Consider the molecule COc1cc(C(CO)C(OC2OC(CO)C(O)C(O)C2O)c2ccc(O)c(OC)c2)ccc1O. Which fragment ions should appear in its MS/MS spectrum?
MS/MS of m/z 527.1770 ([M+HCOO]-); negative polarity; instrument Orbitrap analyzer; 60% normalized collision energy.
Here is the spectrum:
59.014 (999)
71.014 (423)
85.029 (70)
89.024 (226)
95.014 (34)
101.024 (112)
113.024 (106)
119.035 (50)
213.056 (58)
240.043 (37)
240.078 (32)
241.050 (985)
255.065 (302)
256.073 (517)
270.089 (83)
271.097 (63)
